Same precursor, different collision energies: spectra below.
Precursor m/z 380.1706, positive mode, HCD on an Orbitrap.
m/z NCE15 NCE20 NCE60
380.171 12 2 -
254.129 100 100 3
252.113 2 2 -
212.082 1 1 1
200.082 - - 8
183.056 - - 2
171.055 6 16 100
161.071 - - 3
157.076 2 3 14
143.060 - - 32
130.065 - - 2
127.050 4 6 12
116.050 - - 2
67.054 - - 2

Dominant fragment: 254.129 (C15H16N3O+) at low energy, 171.055 (C10H7N2O+) at high energy.
1. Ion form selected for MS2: [M+H]+
2. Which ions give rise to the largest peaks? 254.129 C15H16N3O+, 171.055 C10H7N2O+, 143.060 C9H7N2+, 127.050 C5H7N2O2+
3. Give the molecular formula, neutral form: C20H21N5O3
4. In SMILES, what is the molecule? n1(-c2cccc(C(=O)N3CCC(Oc4ncc(OC)cn4)CC3)c2)cccn1
